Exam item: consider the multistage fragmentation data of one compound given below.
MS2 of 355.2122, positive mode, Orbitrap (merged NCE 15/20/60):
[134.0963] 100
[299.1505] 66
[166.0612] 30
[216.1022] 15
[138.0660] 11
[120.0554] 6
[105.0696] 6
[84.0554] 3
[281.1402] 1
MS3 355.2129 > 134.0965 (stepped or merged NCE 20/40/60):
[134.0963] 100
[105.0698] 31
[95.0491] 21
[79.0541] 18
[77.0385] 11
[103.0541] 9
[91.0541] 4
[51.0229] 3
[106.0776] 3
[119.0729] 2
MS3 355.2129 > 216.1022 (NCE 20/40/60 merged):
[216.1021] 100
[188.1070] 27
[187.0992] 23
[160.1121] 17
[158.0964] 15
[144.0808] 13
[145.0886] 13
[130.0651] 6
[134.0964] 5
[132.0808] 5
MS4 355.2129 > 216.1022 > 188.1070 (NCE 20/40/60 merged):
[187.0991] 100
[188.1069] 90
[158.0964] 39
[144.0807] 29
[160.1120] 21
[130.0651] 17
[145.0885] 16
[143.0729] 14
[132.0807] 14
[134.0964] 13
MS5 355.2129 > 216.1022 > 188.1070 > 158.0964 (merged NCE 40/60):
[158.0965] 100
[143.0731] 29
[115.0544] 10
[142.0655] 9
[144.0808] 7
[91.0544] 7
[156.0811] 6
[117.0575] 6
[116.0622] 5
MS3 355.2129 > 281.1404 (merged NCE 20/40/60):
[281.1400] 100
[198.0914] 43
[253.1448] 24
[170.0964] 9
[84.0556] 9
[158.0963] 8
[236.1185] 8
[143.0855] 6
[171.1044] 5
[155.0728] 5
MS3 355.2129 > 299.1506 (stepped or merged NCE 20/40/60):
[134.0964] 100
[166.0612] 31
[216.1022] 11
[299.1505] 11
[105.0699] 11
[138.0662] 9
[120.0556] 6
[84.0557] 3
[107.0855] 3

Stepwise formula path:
C20H27N4O2+ -(C11H15N3O2)-> C9H12N+
C20H27N4O2+ -(C7H13N3)-> C13H14NO2+ -(CO)-> C12H14NO+ -(CH2O)-> C11H12N+
C20H27N4O2+ -(C4H10O)-> C16H17N4O+
C20H27N4O2+ -(C4H8)-> C16H19N4O2+
Question: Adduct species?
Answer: [M+H]+
Question: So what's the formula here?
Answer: C20H26N4O2
Question: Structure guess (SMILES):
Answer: C(=O)(Nc1ccnn1C(C)(C)C)C1CC(=O)N(c2cccc(C)c2C)C1
